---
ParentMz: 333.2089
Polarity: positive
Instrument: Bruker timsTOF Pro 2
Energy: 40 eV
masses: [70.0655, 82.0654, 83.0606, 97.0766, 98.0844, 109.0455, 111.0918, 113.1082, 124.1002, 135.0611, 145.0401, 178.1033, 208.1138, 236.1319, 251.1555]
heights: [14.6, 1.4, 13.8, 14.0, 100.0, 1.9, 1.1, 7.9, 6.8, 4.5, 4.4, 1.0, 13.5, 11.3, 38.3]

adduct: [M+H]+
formula: C18H25FN4O
smiles: CN1CCN(CC(O)Cc2ccc(F)cc2)CC1c1nccn1C
